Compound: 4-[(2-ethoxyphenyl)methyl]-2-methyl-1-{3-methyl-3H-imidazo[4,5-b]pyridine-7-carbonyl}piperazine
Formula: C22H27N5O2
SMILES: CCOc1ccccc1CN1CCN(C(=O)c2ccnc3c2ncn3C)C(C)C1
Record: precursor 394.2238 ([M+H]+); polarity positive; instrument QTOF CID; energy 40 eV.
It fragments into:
strong (>30%): 91.0547 [C7H7+] 135.0810 [C9H11O+]
medium (5-30%): 107.0498 [C7H7O+] 107.0861 [C8H11+] 117.0703 [C9H9+]
weak (<5%): 79.0553 [C6H7+] 105.0706 [C8H9+] 115.0551 [C9H7+]
Ion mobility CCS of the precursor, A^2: 189.4
